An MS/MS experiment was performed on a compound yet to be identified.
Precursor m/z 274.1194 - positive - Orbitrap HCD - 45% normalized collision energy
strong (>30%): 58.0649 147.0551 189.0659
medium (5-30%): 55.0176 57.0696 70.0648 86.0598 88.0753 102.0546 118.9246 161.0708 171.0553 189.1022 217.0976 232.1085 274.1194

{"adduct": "[M+H]+", "formula": "C14H15N3O3", "smiles": "CC1C(=O)N(c2ccc3c(c2)NC(=O)CC3)C(=O)N1C"}
